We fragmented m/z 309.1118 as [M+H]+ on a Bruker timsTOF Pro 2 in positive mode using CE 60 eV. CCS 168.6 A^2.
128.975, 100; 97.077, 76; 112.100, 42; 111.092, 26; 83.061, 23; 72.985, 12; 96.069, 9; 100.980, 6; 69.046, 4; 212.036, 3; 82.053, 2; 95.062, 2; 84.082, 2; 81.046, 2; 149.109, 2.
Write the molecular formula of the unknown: C14H17ClN4O2
Identify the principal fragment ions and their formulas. 128.975 C5H2ClO2+; 112.100 C6H12N2+; 111.092 C6H11N2+; 97.077 C5H9N2+; 83.061 C4H7N2+
Best-matching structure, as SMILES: CCN1CCN(C(=O)c2ccc(Cl)o2)CC1c1ncc[nH]1
Which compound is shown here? 4-(5-chlorofuran-2-carbonyl)-1-ethyl-2-(1H-imidazol-2-yl)piperazine
